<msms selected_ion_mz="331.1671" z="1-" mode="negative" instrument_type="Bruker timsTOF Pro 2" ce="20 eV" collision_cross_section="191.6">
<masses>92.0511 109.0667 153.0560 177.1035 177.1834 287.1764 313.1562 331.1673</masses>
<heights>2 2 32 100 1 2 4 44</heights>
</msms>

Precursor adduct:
[M-H]-
Uncharged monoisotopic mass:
332.1736
Candidate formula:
C18H24N2O4
RDBE:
8
Structure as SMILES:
CC(C)NC(=O)c1ccc(NC(=O)CC2(C(=O)O)CCCC2)cc1
Name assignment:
1-[({4-[(propan-2-yl)carbamoyl]phenyl}carbamoyl)methyl]cyclopentane-1-carboxylic acid
